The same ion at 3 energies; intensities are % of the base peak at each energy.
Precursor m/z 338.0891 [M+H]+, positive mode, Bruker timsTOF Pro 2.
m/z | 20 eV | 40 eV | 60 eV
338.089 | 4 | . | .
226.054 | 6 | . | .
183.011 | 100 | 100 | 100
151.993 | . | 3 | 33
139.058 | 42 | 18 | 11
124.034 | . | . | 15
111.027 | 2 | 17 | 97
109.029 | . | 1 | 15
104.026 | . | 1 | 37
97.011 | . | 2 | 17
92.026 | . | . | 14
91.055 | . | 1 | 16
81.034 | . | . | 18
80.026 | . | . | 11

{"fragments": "183.011 C8H7O3S+; 151.993 C7H4O2S+; 139.058 C8H11S+; 124.034 C7H8S+; 111.027 C6H7S+; 104.026 C7H4O+; 97.011 C5H5S+", "formula": "C16H19NO3S2", "smiles": "O=C(NC(C)Cc1ccc(C)s1)c1ccccc1S(C)(=O)=O", "name": "2-methanesulfonyl-N-[1-(5-methylthiophen-2-yl)propan-2-yl]benzamide"}
